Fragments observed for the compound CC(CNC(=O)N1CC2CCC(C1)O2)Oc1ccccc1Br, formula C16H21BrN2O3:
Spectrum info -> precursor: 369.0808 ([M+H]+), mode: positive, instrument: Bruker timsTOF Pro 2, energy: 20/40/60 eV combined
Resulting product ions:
79.055:3 82.030:28 96.081:10 97.065:2 114.092:24 140.071:89 197.129:100 369.081:50
